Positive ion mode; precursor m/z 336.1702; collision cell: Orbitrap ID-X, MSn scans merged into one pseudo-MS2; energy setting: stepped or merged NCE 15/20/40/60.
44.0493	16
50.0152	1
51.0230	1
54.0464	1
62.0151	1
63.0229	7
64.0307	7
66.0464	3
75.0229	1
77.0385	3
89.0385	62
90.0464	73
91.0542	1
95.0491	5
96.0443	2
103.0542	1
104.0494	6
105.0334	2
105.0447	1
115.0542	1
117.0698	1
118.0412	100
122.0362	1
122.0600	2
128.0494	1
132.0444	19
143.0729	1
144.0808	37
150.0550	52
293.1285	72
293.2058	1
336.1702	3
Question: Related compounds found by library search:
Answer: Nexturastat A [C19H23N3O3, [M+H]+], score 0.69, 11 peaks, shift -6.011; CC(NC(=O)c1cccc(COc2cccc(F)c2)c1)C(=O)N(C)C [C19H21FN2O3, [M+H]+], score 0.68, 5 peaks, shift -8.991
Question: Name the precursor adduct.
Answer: [M+H]+
Question: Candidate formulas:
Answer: C12H22F5N3O2 (-0.9 ppm), C20H21N3O2 (-1.4 ppm), C12H23ClFN7O (-2.2 ppm); 18 CHNOPSFCl formulas within 5 ppm
Question: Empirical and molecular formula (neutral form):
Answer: C20H21N3O2
Question: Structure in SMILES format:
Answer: ONC(=O)c1ccc(Cn2c3c(c4ccccc42)CN(C)CC3)cc1
Question: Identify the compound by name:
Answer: Tubastatin A
